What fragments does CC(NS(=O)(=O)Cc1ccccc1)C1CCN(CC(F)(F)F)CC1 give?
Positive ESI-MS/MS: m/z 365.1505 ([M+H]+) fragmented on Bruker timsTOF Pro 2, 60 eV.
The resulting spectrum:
91.0546 999 C7H7+
110.0215 63 C3H3F3N+
112.0374 41 C3H5F3N+
126.0531 72 C4H7F3N+
138.0530 64 C5H7F3N+
194.1150 20 C9H15F3N+
